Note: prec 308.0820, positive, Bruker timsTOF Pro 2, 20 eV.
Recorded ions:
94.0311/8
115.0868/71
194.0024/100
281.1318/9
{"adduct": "[M+H]+", "neutral_mass": "307.0739", "formula": "C12H13N5O3S", "fragments": "194.0024 C7H4N3O2S+, 115.0868 C5H11N2O+", "smiles": "c1(-c2nnc(NC(=O)N3CCC(C(N)=O)C3)s2)ccco1"}
